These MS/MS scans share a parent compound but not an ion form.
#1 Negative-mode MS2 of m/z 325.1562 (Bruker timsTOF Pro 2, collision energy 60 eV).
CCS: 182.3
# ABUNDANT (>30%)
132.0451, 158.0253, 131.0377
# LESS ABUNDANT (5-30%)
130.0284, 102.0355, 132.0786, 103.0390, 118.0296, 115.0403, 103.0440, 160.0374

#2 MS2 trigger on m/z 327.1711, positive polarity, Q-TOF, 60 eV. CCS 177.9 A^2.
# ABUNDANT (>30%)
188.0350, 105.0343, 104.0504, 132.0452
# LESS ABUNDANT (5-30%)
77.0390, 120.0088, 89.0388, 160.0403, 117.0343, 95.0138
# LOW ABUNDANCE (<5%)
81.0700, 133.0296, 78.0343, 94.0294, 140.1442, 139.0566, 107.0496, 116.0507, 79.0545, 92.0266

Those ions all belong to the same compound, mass 326.1635 from 325.1562 as [M-H]-; 326.1638 from 327.1711 as [M+H]+.
Formula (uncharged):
C19H22N2O3
Interpreted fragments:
from the [M-H]- precursor, 158.0253 C9H4NO2-, 132.0451 C8H6NO-, 131.0377 C8H5NO-, 130.0284 C8H4NO-, 103.0440 C7H5N-
What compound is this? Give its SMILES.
CC1CC2CCCCC2N1C(=O)c1ccc(-c2ccco2)[nH]c1=O
